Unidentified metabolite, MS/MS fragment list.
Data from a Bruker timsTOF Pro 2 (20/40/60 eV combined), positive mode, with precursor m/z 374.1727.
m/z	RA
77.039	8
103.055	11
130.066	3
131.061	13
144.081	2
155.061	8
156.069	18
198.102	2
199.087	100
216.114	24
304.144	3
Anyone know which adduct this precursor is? [M+H]+. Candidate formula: C20H19N7O. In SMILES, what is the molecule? Cc1ccc(-n2nc(C(=O)NC(c3ccccc3)c3nnn[nH]3)cc2C)cc1.
